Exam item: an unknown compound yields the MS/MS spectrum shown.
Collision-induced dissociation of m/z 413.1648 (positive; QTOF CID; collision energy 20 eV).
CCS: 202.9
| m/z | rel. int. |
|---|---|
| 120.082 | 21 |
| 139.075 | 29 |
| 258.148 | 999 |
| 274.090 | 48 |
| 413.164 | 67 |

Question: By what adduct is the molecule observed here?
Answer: [M+H]+
Question: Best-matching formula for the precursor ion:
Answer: C21H25N4O3S+
Question: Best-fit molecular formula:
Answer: C21H24N4O3S
Question: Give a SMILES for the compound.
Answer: Cc1ccc(N(CCC(=O)Nc2cnn(C)c2)S(=O)(=O)c2ccc(C)cc2)cc1
